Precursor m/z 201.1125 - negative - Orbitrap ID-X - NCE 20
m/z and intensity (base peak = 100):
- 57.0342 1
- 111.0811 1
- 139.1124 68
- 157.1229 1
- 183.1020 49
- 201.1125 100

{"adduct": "[M-H]-", "candidate_formulas": "C11H19FS (+3.1 ppm), C10H18O4 (-3.6 ppm)", "formula": "C10H18O4", "fragments": "183.1020 C10H15O3-, 139.1124 C9H15O-", "class": "Fatty acids and conjugates", "name": "sebacic acid", "smiles": "O=C(O)CCCCCCCCC(=O)O"}
